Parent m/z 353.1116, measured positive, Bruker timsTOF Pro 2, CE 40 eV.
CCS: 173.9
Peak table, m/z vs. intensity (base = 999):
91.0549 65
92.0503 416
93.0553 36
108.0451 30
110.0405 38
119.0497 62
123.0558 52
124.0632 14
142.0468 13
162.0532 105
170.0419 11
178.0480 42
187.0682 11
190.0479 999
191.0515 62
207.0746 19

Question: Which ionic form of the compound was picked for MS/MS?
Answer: [M+H]+
Question: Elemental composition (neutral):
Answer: C17H15F3N2O3
Question: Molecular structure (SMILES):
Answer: O=C(NCc1cccnc1OCC(F)(F)F)C1Cc2ccccc2O1
Question: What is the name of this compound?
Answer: N-{[2-(2,2,2-trifluoroethoxy)pyridin-3-yl]methyl}-2,3-dihydro-1-benzofuran-2-carboxamide
